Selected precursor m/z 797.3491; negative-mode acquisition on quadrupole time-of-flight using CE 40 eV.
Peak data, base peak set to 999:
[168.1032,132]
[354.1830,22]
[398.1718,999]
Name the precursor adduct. [2M-H]-
Neutral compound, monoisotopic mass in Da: 399.1794
MolecularFormula: C21H25N3O5
Determine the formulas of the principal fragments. 398.1718 C21H24N3O5-, 168.1032 C9H14NO2-
Report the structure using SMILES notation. COc1ccc(-c2noc(CCC(=O)N3C(C(=O)O)CC4CCCCC43)n2)cc1
